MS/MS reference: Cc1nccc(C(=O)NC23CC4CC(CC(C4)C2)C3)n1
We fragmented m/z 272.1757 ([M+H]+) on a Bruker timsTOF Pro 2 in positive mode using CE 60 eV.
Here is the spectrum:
# dominant [above 30% of base peak]
77.039 79.055 [C6H7+] 91.055 93.070 [C7H9+] 95.061 [C5H7N2+] 107.086 [C8H11+] 110.072 [C5H8N3+] 135.118 [C10H15+] 138.067 [C6H8N3O+]
# intermediate [5-30%]
81.071 [C6H9+] 105.071 111.056 150.128 [C10H16N+] 272.176 [C16H22N3O+]
# minor [below 5%]
67.055 70.029 78.034 [C5H4N+] 133.102 [C10H13+]
Ion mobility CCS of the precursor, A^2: 174.6
